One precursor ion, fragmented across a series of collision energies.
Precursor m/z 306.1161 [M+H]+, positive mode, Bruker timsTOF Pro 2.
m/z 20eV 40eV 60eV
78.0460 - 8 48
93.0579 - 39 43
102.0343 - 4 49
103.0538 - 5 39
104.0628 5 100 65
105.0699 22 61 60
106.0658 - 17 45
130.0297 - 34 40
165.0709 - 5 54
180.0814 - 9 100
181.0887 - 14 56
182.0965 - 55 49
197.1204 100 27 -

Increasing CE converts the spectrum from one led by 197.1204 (C14H15N+) to one led by 180.0814 (C13H10N+).
Which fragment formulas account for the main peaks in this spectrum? 197.1204 C14H15N+; 182.0965 C13H12N+; 180.0814 C13H10N+; 165.0709 C13H9+; 106.0658 C7H8N+; 105.0699 C8H9+; 104.0628 C8H8+; 103.0538 C8H7+. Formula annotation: C16H19NO3S. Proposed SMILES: Cc1ccccc1CNc1ccc(S(=O)(=O)CCO)cc1.
